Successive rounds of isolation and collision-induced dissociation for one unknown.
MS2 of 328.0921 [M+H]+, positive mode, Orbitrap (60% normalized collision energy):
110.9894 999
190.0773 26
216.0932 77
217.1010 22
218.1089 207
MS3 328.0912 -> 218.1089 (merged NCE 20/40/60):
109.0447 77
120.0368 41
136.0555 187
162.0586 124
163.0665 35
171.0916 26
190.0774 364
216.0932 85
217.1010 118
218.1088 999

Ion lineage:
C17H15FN3OS+ -(C5H2OS)-> C12H13FN3+
1. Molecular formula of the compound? C17H14FN3OS
2. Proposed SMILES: O=C(c1ccsc1)N1CCCn2cc(-c3ccccc3F)nc21
3. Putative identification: 2-(2-FLUOROPHENYL)-8-(THIOPHENE-3-CARBONYL)-5H,6H,7H,8H-IMIDAZO[1,2-A]PYRIMIDINE
